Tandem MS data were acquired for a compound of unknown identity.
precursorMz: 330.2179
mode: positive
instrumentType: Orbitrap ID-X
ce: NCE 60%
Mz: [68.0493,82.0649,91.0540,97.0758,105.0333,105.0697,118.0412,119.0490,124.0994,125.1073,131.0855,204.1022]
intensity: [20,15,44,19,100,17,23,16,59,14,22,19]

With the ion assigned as [M+H]+, the free molecule has mass 330.2179 - 1.0073 = 329.2106.
Got 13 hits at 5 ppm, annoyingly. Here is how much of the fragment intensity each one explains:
C19H27N3O2 +0.9 ppm, 100%
C12H27N9S -1.2 ppm, 62%
C16H28FN3O3 -2.6 ppm, 57%
C14H28ClN7 +3.5 ppm, 85%
C17H32NO3P -4.1 ppm, 32%
Fragment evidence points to C19H27N3O2; deviation +0.9 ppm, 8 rings plus double bonds.
Reading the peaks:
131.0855 C10H11+, loss of C9H17N3O2
124.0994 C7H12N2+, loss of C12H16NO2
118.0412 C8H6O+, loss of C11H22N3O
105.0333 C7H5O+, loss of C12H23N3O; benzoyl
91.0540 C7H7+, loss of C12H21N3O2; benzyl/tropylium
Structural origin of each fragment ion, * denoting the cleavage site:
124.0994 *N1CCN(C2CC2)CC1
118.0412 *Cc1ccc(C(*)=O)cc1
105.0333 *C(=O)c1ccc(*)cc1
91.0540 *Cc1ccc(*)cc1
Annotated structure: Bavisant (C19H27N3O2), O=C(c1ccc(CN2CCOCC2)cc1)N1CCN(C2CC2)CC1
Is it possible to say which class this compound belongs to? Benzenoids > Benzene and substituted derivatives > Benzoic acids and derivatives
